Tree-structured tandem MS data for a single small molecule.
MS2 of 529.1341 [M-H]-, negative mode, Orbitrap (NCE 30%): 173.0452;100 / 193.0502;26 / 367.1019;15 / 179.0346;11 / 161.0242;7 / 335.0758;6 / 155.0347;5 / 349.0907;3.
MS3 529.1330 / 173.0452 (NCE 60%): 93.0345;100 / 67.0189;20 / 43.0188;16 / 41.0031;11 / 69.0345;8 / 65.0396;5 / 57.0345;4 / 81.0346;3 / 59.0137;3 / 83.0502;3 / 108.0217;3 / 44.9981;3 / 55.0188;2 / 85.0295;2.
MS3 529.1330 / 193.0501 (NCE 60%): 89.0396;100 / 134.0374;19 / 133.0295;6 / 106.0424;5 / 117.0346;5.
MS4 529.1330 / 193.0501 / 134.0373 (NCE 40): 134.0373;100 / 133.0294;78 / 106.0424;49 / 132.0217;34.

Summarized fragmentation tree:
C26H25O12-, minus C19H16O7 gives C7H9O5-
C26H25O12-, minus C16H16O8 gives C10H9O4-, minus C2H3O2 gives C8H6O2-
Formula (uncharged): C26H26O12. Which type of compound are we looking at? Alcohols and polyols. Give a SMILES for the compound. C1(O)(C(=O)O)CC(O)C(OC(=O)C=Cc2ccc(OC)c(O)c2)C(OC(=O)C=Cc2ccc(O)c(O)c2)C1.
